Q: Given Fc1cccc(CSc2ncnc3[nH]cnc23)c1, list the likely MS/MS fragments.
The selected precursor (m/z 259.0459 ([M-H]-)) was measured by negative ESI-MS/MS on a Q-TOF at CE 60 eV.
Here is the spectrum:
117.0208,100(C5HN4-)  150.0007,67(C5H2N4S-)  81.9761,35  122.9901,32  90.0103,28  91.0181,18  95.9792,9  148.9921,7(C5HN4S-)
